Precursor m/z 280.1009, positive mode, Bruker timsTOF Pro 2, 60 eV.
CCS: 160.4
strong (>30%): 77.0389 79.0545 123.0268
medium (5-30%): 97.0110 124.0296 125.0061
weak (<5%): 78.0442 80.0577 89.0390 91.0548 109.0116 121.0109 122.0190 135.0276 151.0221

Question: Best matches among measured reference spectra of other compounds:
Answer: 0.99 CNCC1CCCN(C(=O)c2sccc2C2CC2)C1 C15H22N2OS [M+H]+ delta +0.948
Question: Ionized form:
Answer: [M+H]+
Question: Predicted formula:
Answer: C14H17NO3S
Question: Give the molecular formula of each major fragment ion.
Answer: 123.0268 C7H7S+; 79.0545 C6H7+; 77.0389 C6H5+
Question: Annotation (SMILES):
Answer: CC1(C(=O)O)CCN(C(=O)c2sccc2C2CC2)C1
Question: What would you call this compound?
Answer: 1-(3-cyclopropylthiophene-2-carbonyl)-3-methylpyrrolidine-3-carboxylic acid
